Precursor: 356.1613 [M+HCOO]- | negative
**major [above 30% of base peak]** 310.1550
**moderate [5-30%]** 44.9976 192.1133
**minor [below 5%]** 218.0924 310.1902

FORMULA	C18H21N3O2
GROUPS	amide; benzene ring; pyridine
SMILES	Cc1ccc(C(=O)NCCCNC(=O)Cc2ccccc2)cn1
INSTRUMENT	Orbitrap ID-X
COLLISION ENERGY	NCE 20
